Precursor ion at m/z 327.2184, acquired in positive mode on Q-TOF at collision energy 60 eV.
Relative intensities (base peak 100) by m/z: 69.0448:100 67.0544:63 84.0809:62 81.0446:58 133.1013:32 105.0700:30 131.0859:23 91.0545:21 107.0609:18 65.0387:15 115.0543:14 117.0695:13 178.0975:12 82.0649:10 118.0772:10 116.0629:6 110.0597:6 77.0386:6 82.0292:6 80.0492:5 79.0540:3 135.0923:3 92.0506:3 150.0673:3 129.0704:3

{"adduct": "[M+H]+", "precursor_ion": "C19H27N4O+", "formula": "C19H26N4O", "rdbe": "9", "groups": "urea, benzene ring, piperidine, pyrazole", "smiles": "c1(CCNC(=O)N2CCC(n3cccn3)CC2)c(C)cccc1C"}
